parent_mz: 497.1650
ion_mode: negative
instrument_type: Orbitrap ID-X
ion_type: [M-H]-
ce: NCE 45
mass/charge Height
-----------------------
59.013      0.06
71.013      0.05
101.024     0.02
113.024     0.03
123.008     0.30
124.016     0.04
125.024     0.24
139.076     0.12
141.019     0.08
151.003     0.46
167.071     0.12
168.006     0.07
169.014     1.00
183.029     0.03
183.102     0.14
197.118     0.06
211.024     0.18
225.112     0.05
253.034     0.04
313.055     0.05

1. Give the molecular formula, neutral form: C23H30O12
2. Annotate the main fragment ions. 211.024 C9H7O6-, 183.102 C10H15O3-, 169.014 C7H5O5-, 167.071 C9H11O3-, 151.003 C7H3O4-, 139.076 C8H11O2-, 125.024 C6H5O3-, 123.008 C6H3O3-
3. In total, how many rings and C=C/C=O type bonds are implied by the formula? 9
4. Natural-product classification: Shikimates and Phenylpropanoids; Phenolic acids (C6-C1); Gallotannins
5. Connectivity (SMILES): CC(C)(O)C1CC=C(C(=O)OCC2OC(Oc3c(O)cc(C(=O)O)cc3O)C(O)C(O)C2O)CC1
6. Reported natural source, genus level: Eucalyptus
